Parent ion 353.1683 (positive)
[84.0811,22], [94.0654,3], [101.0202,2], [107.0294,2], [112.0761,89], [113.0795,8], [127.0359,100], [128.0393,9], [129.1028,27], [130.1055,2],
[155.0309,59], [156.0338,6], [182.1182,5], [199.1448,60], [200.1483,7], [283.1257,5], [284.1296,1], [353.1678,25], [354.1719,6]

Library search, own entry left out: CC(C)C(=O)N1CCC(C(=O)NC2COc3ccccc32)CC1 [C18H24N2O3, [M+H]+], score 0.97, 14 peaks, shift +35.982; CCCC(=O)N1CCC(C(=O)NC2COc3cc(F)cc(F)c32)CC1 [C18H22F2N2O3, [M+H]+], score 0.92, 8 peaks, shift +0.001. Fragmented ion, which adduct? [M+NH4]+. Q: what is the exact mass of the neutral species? 335.1358. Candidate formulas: C13H25N3O3S2 (+2.2 ppm), C16H16F3N5 (-3.9 ppm), C10H23F2N3O5S (+5.4 ppm); 50 CHNOPSFCl formulas within 10 ppm. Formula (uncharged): C16H16F3N5. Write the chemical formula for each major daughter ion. 283.1257 C15H14FN5+, 127.0359 C7H5F2+, 112.0761 C4H8N4+. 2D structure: N#Cc1cc(C(F)(F)F)ccc1NCc1nnc2n1CCCCC2. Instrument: Bruker timsTOF Pro 2. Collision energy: 20/40/60 eV combined. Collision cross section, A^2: 182.6.
